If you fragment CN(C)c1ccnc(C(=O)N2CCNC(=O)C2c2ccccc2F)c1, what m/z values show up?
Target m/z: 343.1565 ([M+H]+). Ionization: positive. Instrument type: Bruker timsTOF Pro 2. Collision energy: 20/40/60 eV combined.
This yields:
79.0424:5 80.0500:2[C5H6N+] 81.0581:3 92.0502:3 93.0561:5 94.0657:6 106.0531:10 109.0454:9[C7H6F+] 121.0766:84 139.0872:5 148.0874:12[C8H10N3+] 149.0715:4[C8H9N2O+] 150.0722:3[C9H9FN+] 189.1140:6[C10H13N4+] 190.1097:2[C11H14N2O+] 191.1298:9 192.1142:33 299.1676:8[C17H20FN4+] 315.1624:9[C17H20FN4O+] 343.1577:100[C18H20FN4O2+]
CCS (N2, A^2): 178.2
